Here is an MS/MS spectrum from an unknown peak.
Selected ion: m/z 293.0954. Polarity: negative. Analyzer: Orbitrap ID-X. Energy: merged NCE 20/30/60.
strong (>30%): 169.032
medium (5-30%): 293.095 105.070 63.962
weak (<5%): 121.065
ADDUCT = [M-H]-
FORMULA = C14H18N2O3S
SMILES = Cc1ccc(S(=O)(=O)Nc2cc(C(C)C)on2)c(C)c1
